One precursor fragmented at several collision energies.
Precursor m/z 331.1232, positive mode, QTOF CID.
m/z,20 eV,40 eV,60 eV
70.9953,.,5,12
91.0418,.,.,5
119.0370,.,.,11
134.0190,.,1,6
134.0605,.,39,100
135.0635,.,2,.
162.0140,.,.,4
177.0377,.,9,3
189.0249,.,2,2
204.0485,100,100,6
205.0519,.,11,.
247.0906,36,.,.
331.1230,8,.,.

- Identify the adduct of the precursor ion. [M+H]+
- Which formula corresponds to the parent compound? C16H18N4O2S
- Tentative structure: COc1ccc(-c2nc(CN(C)Cc3noc(C)n3)cs2)cc1
